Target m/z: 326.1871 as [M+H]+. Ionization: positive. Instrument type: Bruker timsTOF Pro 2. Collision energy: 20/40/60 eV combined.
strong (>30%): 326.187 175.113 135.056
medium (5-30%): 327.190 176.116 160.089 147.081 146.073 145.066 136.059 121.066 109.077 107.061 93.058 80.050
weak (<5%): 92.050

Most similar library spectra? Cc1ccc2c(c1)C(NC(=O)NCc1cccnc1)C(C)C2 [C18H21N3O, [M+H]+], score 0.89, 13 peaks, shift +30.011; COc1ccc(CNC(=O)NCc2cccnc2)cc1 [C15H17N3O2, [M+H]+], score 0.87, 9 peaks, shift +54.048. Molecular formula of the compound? C19H23N3O2. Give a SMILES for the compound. COc1ccc2c(c1)CCCC2CNC(=O)NCc1ccncc1.
